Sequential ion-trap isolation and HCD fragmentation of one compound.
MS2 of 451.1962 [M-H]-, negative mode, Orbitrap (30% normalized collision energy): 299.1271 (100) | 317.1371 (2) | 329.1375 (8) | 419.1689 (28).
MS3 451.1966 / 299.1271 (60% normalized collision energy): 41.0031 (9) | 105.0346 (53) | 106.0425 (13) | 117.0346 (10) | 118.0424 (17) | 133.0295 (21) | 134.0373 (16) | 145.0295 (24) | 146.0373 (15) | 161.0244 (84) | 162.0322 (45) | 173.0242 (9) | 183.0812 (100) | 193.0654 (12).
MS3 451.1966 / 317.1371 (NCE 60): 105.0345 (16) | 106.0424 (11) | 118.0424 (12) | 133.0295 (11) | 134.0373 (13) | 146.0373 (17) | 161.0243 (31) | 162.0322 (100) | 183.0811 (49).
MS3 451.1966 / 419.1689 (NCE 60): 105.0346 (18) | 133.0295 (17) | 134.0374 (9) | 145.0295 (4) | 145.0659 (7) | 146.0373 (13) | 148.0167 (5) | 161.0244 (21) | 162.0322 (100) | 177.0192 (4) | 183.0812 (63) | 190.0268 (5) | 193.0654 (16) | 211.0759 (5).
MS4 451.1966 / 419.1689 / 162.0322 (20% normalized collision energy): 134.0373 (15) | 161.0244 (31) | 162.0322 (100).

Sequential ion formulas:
C23H31O9-, minus C5H12O5 gives C18H19O4-
C23H31O9-, minus C5H10O4 gives C18H21O5-
C23H31O9-, minus CH4O gives C22H27O8-, minus C13H21O5 gives C9H6O3-
formula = C23H32O9
class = Carbohydrates and carbohydrate conjugates
np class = Polyketides > Aromatic polyketides > Depsides
smiles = CCCC=CC=CCCc1cc(O)c(C2OC(CO)C(O)C(O)C2O)c(O)c1C(=O)OC
main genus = Aspergillus
